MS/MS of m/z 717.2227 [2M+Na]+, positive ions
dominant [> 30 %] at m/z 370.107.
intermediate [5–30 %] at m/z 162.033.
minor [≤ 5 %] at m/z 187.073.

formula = C18H18FNO5
smiles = c1(F)cccc(C(=O)NC(CC(=O)O)c2ccc(OC)c(OC)c2)c1
instrument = Bruker timsTOF Pro 2
collision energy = 20/40/60 eV combined
ccs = 266.0
